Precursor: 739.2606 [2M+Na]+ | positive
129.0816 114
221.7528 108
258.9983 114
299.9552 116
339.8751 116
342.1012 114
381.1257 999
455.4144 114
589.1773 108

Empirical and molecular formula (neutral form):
C19H22N2O3S
Instrument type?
Bruker timsTOF Pro 2
Energy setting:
20/40/60 eV combined
CCS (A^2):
286.9
